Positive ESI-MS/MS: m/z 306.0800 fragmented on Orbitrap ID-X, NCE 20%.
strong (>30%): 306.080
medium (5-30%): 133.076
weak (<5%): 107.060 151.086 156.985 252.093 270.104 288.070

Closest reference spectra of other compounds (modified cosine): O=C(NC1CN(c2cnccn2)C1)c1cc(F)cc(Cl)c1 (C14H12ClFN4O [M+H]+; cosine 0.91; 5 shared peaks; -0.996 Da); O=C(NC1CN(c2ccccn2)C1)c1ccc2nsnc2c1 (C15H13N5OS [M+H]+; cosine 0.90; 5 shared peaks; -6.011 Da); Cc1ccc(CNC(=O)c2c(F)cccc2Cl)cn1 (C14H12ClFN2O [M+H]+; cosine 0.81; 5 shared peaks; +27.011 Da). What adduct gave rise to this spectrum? [M+H]+. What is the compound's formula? C15H13ClFN3O. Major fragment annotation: 156.985 C7H3ClFO+, 133.076 C8H9N2+, 107.060 C6H7N2+. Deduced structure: O=C(NC1CN(c2ccccn2)C1)c1ccc(F)cc1Cl.
